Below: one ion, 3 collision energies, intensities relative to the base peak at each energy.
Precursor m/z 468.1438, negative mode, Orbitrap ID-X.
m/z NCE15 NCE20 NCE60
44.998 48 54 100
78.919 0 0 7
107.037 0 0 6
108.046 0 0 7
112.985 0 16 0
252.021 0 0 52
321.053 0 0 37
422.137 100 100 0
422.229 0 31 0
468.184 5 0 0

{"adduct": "[M+HCOO]-", "fragments": "422.137 C22H21ClN5O2-", "formula": "C22H22ClN5O2", "class": "Organoheterocyclic compounds > Benzodiazepines > 1,4-benzodiazepines", "smiles": "C1(c2ccc(Cl)cc2)=NC(CC(=O)NCC)c2nnc(C)n2-c2ccc(OC)cc21"}
